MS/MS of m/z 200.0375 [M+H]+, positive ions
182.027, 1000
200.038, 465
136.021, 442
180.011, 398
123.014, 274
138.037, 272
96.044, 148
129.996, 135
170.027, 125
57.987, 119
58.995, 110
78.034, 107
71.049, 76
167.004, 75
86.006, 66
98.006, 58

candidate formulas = C8H9NO3S (-0.5 ppm), C6H11F2NS2 (+0.6 ppm), C6H3F2N5O (-1.7 ppm), C9H2FN5 (+4.0 ppm), C5H7F2NO5 (+5.0 ppm)
formula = C8H9NO3S
fragments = 182.027 C8H8NO2S+; 136.021 C7H6NS+; 123.014 C6H5NS+
neutral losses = H2O (water) to 182.027
smiles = C1(c2ncc(C(=O)O)s2)CCCO1
instrument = Orbitrap ID-X, MSn scans merged into one pseudo-MS2
collision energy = stepped or merged NCE 20/30/40/60
